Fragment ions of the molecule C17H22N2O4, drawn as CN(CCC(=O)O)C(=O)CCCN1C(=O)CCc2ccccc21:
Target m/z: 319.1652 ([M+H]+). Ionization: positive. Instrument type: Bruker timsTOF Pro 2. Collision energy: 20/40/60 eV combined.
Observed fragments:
{{117.058, 71}(C8H7N+) {118.065, 135}(C8H8N+) {130.066, 69}(C9H8N+) {132.081, 384}(C9H10N+) {146.060, 283}(C9H8NO+) {148.076, 97}(C9H10NO+) {160.076, 170}(C10H10NO+) {170.097, 270}(C12H12N+) {172.100, 270}(C11H12N2+) {174.092, 106}(C11H12NO+) {188.071, 303}(C11H10NO2+) {188.107, 331}(C12H14NO+) {216.102, 999}(C13H14NO2+) {229.133, 57}(C14H17N2O+) {301.154, 94}(C17H21N2O3+) {319.166, 225}(C17H23N2O4+)}
CCS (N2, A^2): 173.6
